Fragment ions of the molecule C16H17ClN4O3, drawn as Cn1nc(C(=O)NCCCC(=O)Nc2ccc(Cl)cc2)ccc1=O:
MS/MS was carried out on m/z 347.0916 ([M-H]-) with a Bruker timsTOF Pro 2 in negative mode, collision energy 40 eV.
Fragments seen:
109.041, 198 C5H5N2O-; 119.062, 53; 126.012, 999 C6H5ClN-; 220.072, 67 C10H10N3O3-.
CCS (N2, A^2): 180.6
